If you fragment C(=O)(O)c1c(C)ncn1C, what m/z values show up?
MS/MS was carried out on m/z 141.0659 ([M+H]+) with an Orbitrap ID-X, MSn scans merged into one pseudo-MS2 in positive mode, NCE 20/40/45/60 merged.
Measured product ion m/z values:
big peaks:
141.066 [C6H9N2O2+]
mid-size peaks:
56.049 97.076 [C5H9N2+] 42.034 82.029 54.034
small peaks:
86.004 95.060 [C5H7N2+] 70.065 127.050 [C5H7N2O2+] 123.055 [C6H7N2O+]
